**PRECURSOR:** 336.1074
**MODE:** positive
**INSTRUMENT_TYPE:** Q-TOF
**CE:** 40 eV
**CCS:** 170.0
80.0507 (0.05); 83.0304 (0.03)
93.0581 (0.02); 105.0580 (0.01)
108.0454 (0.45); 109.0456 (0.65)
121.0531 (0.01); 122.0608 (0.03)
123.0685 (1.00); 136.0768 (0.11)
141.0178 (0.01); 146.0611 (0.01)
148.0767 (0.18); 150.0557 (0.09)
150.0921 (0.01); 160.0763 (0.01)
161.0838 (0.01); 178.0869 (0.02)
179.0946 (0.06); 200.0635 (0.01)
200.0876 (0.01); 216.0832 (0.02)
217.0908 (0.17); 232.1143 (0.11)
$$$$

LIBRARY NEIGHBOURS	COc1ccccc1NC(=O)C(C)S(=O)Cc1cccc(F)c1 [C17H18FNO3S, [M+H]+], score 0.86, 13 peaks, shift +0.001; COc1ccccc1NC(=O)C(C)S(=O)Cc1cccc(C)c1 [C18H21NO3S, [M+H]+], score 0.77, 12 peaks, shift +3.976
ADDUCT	[M+H]+
CANDIDATE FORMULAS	C10H24ClFN3O2PS (+0.5 ppm), C11H18ClN5O5 (+1.4 ppm), C17H18FNO3S (+2.9 ppm), C12H18F5NO2S (+6.8 ppm); 70 CHNOPSFCl formulas within 10 ppm
FORMULA	C17H18FNO3S
PRECURSOR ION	C17H19FNO3S+
SMILES	COc1ccccc1NC(=O)C(C)S(=O)Cc1ccccc1F
